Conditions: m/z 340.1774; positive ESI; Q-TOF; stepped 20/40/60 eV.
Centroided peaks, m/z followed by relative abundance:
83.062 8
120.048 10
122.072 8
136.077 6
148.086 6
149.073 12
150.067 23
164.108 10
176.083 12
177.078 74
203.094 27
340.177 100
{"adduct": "[M+H]+", "formula": "C18H21N5O2", "smiles": "CCOc1ccccc1N1CCN(c2ncnc3onc(C)c23)CC1"}
